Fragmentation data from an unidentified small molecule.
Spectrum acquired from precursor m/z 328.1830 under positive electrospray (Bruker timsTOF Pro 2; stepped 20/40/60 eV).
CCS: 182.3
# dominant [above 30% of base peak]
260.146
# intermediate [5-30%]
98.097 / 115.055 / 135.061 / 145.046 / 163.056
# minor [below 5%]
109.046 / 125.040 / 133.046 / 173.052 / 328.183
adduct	[M+H]+
neutral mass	327.1747
precursor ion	C19H23FN3O+
fragments	260.146 C16H19FNO+, 145.046 C10H6F+, 135.061 C9H8F+
diagnostic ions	109.046 = fluorobenzyl
formula	C19H22FN3O
rdbe	10
groups	amide, benzene ring, piperidine, pyrazole, aryl fluoride
smiles	O=C(C1CC1c1ccc(F)cc1)N1CCCCC1Cn1cccn1
